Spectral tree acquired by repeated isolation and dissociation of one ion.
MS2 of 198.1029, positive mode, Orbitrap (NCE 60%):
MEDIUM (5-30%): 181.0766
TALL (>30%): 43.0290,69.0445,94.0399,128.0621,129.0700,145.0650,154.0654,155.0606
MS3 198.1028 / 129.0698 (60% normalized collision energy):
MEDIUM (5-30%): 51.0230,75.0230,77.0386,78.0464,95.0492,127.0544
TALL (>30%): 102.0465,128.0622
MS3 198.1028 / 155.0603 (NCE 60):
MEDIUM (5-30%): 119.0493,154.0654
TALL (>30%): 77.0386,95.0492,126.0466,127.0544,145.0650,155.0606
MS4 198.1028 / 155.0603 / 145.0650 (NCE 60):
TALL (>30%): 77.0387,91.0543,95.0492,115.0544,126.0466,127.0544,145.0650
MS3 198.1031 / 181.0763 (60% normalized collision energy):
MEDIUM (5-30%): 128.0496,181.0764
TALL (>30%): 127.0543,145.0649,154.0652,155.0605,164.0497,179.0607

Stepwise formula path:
C12H12N3+, minus C2H5N gives C10H7N2+
C12H12N3+, minus H3N gives C12H9N2+
{"adduct": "[M+H]+", "formula": "C12H11N3", "smiles": "c1cc(C=Cc2ccccc2)nc(N)n1"}
